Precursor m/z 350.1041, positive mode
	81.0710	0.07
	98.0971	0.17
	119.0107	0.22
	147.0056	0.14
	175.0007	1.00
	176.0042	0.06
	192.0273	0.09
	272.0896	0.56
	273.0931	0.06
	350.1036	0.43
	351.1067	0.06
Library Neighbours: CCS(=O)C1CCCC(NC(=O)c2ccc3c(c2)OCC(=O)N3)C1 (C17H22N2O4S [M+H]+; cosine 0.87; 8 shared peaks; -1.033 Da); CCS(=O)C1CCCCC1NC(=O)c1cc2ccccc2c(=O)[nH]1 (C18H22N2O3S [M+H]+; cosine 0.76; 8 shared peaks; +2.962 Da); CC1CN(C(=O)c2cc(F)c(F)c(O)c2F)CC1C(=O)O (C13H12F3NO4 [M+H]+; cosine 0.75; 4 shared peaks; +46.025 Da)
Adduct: [M+H]+
Formula: C15H18F3NO3S
Fragments: 272.0896 C13H13F3NO2+; 175.0007 C7H2F3O2+; 147.0056 C6H2F3O+; 119.0107 C5H2F3+; 98.0971 C6H12N+; 81.0710 C6H9+
Rdbe: 6
Smiles: CCS(=O)C1CCCCC1NC(=O)c1cc(F)c(F)c(O)c1F
Name: N-[2-(ethanesulfinyl)cyclohexyl]-2,4,5-trifluoro-3-hydroxybenzamide
Instrument: Bruker timsTOF Pro 2
Collision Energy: 20/40/60 eV combined
Ccs: 171.9
